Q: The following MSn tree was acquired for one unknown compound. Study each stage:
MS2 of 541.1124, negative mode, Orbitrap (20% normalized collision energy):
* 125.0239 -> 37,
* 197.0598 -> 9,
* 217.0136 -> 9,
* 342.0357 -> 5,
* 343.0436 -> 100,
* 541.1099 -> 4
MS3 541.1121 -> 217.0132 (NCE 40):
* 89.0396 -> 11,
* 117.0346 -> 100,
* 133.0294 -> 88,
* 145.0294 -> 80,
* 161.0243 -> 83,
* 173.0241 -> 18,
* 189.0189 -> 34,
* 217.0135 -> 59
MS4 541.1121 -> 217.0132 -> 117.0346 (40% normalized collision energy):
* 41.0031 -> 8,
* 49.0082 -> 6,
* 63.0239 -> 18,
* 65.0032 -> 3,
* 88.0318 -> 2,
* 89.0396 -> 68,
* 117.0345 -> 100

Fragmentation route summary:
C30H21O10- -(C19H16O5)-> C11H5O5- -(C3O4)-> C8H5O-
Adduct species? [M-H]-. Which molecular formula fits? C30H22O10. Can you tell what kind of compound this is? Phenylpropanoids and polyketides > Linear 1,3-diarylpropanoids > Chalcones and dihydrochalcones. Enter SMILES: O=C(c1c(O)cc(O)cc1O)C(c1coc2cc(O)cc(O)c2c1=O)C(c1ccc(O)cc1)c1ccc(O)cc1. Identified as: Chamaechromone.
